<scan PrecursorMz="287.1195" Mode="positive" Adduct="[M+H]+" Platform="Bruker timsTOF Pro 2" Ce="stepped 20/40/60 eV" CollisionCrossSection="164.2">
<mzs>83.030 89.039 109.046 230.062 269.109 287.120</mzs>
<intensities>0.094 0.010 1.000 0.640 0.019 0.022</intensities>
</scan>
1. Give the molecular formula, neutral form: C16H15FN2O2
2. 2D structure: Fc1ccccc1COc1ncccc1C(=O)NC1CC1
3. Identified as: N-cyclopropyl-2-[(2-fluorophenyl)methoxy]pyridine-3-carboxamide
